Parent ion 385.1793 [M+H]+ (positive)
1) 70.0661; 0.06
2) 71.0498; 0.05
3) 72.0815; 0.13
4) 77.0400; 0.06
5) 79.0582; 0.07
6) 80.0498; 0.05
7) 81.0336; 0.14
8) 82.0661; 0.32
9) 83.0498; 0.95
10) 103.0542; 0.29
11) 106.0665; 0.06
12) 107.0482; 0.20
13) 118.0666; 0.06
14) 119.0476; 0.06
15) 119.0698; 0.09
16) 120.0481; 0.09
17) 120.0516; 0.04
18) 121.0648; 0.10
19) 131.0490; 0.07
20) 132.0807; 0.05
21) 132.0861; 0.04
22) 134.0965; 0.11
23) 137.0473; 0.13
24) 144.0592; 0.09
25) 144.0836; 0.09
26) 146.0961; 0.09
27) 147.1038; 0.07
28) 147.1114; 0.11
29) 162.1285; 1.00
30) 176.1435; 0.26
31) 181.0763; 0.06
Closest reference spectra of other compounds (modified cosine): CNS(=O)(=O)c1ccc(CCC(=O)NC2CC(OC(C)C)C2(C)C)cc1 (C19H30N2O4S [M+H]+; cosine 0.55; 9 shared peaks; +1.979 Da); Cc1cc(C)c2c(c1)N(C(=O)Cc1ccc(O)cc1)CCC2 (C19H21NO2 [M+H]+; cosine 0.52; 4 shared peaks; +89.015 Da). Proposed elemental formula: C18H28N2O5S. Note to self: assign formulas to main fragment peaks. 176.1435 C12H18N+; 162.1285 C11H16N+; 103.0542 C8H7+; 83.0498 C5H7O+; 82.0661 C5H8N+. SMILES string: CCN(CC)S(=O)(=O)c1ccc(CCC(=O)NCC2(O)CCOC2)cc1. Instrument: Bruker timsTOF Pro 2. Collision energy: 60 eV. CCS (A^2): 188.8.
